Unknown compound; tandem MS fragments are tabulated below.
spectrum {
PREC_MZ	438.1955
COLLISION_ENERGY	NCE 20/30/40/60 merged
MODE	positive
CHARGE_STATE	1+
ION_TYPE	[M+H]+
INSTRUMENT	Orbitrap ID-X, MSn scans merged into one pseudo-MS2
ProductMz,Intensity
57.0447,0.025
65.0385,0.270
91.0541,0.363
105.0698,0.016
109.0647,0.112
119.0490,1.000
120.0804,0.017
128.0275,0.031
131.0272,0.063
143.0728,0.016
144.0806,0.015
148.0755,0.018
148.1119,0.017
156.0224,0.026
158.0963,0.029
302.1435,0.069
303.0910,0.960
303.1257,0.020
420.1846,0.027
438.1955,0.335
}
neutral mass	437.1885
formula	C23H27N5O2S
smiles	CCc1cccc(C)c1NC(=O)CSc1nnc(CNC(=O)c2cccc(C)c2)n1C
